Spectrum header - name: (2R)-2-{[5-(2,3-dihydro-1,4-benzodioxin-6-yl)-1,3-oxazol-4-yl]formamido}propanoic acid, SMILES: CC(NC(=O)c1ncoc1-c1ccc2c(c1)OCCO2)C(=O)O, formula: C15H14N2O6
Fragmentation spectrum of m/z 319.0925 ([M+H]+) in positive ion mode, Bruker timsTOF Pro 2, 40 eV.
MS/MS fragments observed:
peak;M/Z;Abund;Annotation
1;118.0653;2;
2;146.0605;4;C9H8NO+
3;147.0444;40;
4;159.0317;2;C9H5NO2+
5;163.0396;33;
6;174.0554;100;C10H8NO2+
7;175.0398;6;
8;202.0504;47;C11H8NO3+
9;230.0450;26;C12H8NO4+
Collision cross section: 168.3
